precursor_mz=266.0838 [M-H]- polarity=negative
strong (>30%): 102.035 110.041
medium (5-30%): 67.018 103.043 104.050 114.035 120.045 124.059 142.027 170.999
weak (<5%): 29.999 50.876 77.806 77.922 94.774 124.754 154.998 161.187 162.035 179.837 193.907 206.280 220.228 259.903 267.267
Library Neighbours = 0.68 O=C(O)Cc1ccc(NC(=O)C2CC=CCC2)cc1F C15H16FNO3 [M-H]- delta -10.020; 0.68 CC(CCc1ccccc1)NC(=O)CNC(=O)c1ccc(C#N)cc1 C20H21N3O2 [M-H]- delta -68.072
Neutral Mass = 267.0907
Candidate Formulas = C13H14FNO4 (+1.5 ppm), C10H15F2NO5 (-2.8 ppm), C14H15F2NS (+6.6 ppm); 20 CHNOPSFCl formulas within 10 ppm
Formula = C13H14FNO4
Smiles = O=C(O)Cc1ccc(NC(=O)C2CCCO2)cc1F
Instrument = Bruker timsTOF Pro 2
Collision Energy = 60 eV
Ccs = 226.6
